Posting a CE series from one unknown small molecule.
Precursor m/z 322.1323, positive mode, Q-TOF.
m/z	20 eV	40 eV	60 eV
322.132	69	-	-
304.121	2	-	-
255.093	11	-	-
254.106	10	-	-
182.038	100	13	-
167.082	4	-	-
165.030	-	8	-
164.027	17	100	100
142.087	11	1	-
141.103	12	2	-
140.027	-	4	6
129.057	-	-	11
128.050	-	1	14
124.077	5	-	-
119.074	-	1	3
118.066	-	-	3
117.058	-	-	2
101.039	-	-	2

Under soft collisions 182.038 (C9H9ClNO+) leads; under hard collisions 164.027 (C9H7ClN+) leads.
Adduct	[M+H]+
Fragments	182.038 C9H9ClNO+, 164.027 C9H7ClN+, 141.103 C7H13N2O+, 129.057 C9H7N+, 128.050 C9H6N+
Formula	C16H20ClN3O2
Smiles	CCNc1ccc(Cl)cc1C(=O)N1CC(NC(=O)C2CC2)C1
